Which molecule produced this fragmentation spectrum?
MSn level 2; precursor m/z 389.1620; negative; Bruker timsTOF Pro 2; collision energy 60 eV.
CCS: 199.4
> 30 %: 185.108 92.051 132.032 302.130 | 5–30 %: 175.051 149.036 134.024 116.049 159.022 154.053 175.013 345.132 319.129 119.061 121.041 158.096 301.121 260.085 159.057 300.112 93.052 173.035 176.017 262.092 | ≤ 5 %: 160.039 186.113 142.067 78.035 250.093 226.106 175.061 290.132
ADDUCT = [M-H]-
PRECURSOR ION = C22H21N4O3-
FORMULA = C22H22N4O3
RDBE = 14
SMILES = CC1Oc2ccc(NC(=O)c3cc(C(C)C)n(-c4ccccc4)n3)cc2NC1=O
